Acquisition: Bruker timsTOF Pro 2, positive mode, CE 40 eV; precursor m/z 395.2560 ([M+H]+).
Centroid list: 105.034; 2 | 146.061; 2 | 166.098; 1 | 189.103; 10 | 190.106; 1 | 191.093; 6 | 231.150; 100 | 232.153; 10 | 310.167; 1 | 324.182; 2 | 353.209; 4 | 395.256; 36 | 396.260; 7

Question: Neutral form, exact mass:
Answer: 394.2481
Question: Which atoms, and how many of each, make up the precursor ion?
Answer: C22H31N6O+
Question: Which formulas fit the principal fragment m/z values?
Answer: 353.209 C19H25N6O+; 231.150 C14H19N2O+; 191.093 C9H11N4O+; 189.103 C11H13N2O+
Question: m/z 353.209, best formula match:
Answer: C19H25N6O+
Question: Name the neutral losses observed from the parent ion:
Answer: C3H6 (propene) to 353.209
Question: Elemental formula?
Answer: C22H30N6O
Question: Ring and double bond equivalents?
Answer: 11
Question: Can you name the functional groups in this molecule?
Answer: amide, tertiary amine, aniline nitrogen, benzene ring, piperazine, pyrrolidine, pyrimidine
Question: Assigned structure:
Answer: CC(C)N1CCN(c2ccc(C(=O)Nc3cncnc3N3CCCC3)cc2)CC1
